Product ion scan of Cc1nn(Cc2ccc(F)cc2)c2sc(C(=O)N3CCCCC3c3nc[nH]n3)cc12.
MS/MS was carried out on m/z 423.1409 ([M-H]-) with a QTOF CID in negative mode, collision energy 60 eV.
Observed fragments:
  {136.0100, 1.00}
  {245.0567, 0.13}
  {177.0777, 0.11}
  {107.0490, 0.11}
  {134.0727, 0.09}
  {149.0834, 0.07}
  {94.9837, 0.06}
  {135.0019, 0.06}
  {151.0992, 0.03}
CCS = 208.0
